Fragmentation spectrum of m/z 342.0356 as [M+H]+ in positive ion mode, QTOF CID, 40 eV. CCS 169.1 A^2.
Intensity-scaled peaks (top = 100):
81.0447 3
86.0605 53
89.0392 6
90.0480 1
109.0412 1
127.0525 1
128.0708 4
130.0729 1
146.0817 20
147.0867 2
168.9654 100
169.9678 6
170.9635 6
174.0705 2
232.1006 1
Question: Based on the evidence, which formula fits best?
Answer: C14H16BrNO4
Question: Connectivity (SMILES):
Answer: COC(=O)C1CC(O)CN1C(=O)Cc1cccc(Br)c1
